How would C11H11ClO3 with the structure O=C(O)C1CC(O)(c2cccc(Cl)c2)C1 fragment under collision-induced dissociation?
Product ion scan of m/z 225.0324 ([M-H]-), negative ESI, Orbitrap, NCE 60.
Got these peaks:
41.003 101
69.034 900
71.013 999
